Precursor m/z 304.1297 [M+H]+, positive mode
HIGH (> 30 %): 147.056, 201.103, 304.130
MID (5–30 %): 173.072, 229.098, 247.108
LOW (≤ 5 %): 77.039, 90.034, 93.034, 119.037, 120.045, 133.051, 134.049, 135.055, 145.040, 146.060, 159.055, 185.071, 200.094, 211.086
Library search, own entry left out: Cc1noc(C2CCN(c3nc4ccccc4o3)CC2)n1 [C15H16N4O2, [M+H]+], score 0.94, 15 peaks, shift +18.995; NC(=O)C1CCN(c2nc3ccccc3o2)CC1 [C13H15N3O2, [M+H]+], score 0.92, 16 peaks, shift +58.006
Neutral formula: C15H17N3O4
Label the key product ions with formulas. 201.103 C12H13N2O+; 173.072 C10H9N2O+; 147.056 C8H7N2O+
Functional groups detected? ester; amide; benzene ring; piperidine
Propose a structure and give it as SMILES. NC(=O)COC(=O)C1CCN(c2nc3ccccc3o2)CC1
Instrument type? Bruker timsTOF Pro 2
CE: 20/40/60 eV combined
CCS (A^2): 161.4
